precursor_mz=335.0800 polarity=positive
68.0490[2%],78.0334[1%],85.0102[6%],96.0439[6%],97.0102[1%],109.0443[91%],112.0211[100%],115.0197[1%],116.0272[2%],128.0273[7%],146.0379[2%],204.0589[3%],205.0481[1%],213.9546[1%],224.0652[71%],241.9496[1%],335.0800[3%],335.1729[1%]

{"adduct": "[M+H]+", "candidate_formulas": "C9H14F4N4O3S (+1.3 ppm), C15H15FN4S2 (+1.5 ppm), C16H15ClN2O4 (+2.1 ppm), C19H14ClF3 (-2.7 ppm), C22H10N2O2 (-4.5 ppm); 47 CHNOPSFCl formulas within 5 ppm", "formula": "C15H15FN4S2", "smiles": "Cc1nnc(SCc2ccccc2F)n1NCc1cccs1", "name": "3-[(2-fluorobenzyl)sulfanyl]-5-methyl-N-(2-thienylmethyl)-4H-1,2,4-triazol-4-amine", "instrument": "Orbitrap ID-X", "collision_energy": "NCE 30%"}
